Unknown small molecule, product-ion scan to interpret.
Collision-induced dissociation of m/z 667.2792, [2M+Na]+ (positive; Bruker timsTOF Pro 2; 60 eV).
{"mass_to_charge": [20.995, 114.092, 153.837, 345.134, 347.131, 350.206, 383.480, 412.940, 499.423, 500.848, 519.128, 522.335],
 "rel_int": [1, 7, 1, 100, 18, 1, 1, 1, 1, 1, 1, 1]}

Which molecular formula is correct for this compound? C17H23ClN2O2. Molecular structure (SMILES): COC1CC(C(=O)NCC2(c3cccc(Cl)c3)CC2)N(C)C1.
